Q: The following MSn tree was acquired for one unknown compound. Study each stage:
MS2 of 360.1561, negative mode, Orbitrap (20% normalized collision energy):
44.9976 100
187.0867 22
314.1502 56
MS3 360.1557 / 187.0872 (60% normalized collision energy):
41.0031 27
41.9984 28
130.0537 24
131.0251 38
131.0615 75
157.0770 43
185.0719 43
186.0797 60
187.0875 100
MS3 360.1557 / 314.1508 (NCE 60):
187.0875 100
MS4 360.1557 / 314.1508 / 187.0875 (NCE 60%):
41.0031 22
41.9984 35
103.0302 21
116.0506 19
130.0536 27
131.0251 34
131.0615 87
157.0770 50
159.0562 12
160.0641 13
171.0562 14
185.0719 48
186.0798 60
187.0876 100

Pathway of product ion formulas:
C18H22N3O5-, minus C7H11NO4 gives C11H11N2O-
C18H22N3O5-, minus CH2O2 gives C17H20N3O3-, minus C6H9NO2 gives C11H11N2O-
ADDUCT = [M+HCOO]-
FORMULA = C17H21N3O3
SMILES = O=C(NCC1CCCO1)Nc1cc2c3c(c1)CCN3C(=O)CC2
